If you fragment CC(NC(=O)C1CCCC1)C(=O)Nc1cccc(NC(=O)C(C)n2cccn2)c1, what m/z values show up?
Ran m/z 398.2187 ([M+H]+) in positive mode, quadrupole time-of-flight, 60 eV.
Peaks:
m/e = 68.0503; 69.0705; 91.0548; 95.0609; 97.0654; 118.0652; 135.0921; 163.0868
Abundance = 3; 26; 3; 100; 10; 10; 42; 4
label = C4H6N+; C5H9+; -; C5H7N2+; C6H9O+; C8H8N+; C8H11N2+; C9H11N2O+
CCS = 198.7
